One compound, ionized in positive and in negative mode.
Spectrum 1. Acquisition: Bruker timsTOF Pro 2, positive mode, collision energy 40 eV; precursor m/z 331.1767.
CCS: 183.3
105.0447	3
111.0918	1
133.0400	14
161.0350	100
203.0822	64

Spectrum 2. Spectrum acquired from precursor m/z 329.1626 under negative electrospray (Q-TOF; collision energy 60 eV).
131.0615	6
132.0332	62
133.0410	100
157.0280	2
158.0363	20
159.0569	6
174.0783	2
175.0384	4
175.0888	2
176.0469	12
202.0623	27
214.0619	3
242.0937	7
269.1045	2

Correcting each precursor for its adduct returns 330.1694 from 331.1767 as [M+H]+, 330.1699 from 329.1626 as [M-H]-.
FORMULA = C17H22N4O3
FRAGMENTS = from the [M-H]- precursor, 202.0623 C10H8N3O2-, 176.0469 C8H6N3O2-, 158.0363 C8H4N3O-, 133.0410 C7H5N2O-, 132.0332 C7H4N2O-
SMILES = CC(C)n1c(=O)[nH]c2ccc(C(=O)NC3CCC(C(N)=O)C3)cc21
